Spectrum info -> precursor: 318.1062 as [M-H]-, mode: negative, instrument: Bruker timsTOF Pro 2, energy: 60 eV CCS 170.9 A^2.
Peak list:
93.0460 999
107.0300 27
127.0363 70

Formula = C16H15F2N3O2
Smiles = O=C(Cc1cccc(F)c1F)NCCC(=O)Nc1ccncc1
Name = 3-[2-(2,3-difluorophenyl)acetamido]-N-(pyridin-4-yl)propanamide
